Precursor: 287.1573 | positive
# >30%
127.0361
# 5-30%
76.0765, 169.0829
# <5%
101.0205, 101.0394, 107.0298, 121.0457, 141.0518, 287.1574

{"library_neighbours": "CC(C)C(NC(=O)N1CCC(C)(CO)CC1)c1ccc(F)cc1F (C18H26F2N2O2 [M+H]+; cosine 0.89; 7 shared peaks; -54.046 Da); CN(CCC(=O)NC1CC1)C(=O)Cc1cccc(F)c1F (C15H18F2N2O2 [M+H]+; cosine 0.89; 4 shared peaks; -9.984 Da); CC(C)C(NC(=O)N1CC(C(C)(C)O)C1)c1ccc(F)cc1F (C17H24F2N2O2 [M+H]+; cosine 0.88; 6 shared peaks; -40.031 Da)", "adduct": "[M+H]+", "formula": "C14H20F2N2O2", "rdbe": "5", "groups": "alcohol; urea; benzene ring; aryl fluoride", "smiles": "CC(O)CNC(=O)NC(c1ccc(F)cc1F)C(C)C", "instrument": "Bruker timsTOF Pro 2", "collision_energy": "stepped 20/40/60 eV", "ccs": "165.1"}
